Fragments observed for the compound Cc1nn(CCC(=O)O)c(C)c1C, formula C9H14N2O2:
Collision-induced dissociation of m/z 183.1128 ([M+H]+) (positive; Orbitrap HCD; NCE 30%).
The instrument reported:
TALL (> 30 %): 111.0913 [C6H11N2+]. MEDIUM (5–30 %): 183.1126 [C9H15N2O2+], 123.0914 [C7H11N2+], 127.0499, 165.1020 [C9H13N2O+], 55.0176 [C3H3O+], 57.0696, 73.0281 [C3H5O2+]. SHORT (≤ 5 %): 83.0600.
